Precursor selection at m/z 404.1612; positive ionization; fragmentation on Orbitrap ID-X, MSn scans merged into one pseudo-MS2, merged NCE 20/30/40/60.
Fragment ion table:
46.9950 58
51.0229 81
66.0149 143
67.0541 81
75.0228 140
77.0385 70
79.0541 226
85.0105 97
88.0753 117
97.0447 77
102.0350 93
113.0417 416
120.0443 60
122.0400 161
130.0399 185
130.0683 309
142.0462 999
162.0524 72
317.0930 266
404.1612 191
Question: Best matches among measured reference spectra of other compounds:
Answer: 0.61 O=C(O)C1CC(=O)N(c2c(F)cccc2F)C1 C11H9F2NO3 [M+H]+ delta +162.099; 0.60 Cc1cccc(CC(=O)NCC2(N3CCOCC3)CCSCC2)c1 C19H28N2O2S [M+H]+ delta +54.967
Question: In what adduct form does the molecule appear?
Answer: [M+H]+
Question: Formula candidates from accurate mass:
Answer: C18H24F3N3O2S (-0.5 ppm), C13H22FN9O3S (-2.8 ppm), C21H26FN3S2 (-3.2 ppm), C19H25F3NO3P (+3.7 ppm), C14H26N7O3PS (-4.0 ppm); 61 CHNOPSFCl formulas within 5 ppm
Question: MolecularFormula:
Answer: C18H24F3N3O2S
Question: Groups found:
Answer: tertiary amine, urea, thioether, benzene ring, morpholine, trifluoromethyl
Question: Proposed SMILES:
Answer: O=C(NCC1(N2CCOCC2)CCSCC1)Nc1ccccc1C(F)(F)F
